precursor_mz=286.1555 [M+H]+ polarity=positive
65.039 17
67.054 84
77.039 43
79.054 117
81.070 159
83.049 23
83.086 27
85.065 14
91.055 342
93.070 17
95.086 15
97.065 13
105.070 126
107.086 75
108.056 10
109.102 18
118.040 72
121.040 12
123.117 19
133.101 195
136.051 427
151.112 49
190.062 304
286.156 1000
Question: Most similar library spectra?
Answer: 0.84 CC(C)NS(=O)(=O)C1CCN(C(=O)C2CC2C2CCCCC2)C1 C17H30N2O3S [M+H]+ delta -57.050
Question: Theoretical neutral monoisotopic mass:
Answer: 285.1477
Question: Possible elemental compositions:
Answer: C16H19N3O2 (+1.7 ppm), C13H20FN3O3 (-2.3 ppm), C8H23N5O4S (+4.0 ppm), C11H25FNO4P (-8.1 ppm); 20 CHNOPSFCl formulas within 10 ppm
Question: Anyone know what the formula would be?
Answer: C16H19N3O2
Question: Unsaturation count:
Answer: 9
Question: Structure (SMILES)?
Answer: O=c1[nH]cccc1-c1noc(C2CC2C2CCCCC2)n1
Question: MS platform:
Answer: Bruker timsTOF Pro 2
Question: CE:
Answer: stepped 20/40/60 eV
Question: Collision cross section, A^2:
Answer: 174.2
